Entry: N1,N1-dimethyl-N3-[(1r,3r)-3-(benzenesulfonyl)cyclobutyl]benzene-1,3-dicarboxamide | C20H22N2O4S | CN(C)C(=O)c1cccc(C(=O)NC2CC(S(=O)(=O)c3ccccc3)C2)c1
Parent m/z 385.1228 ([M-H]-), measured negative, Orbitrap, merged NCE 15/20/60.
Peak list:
141.0010 999
317.0597 195
63.9619 172
385.1224 97
123.0081 79
93.0340 47
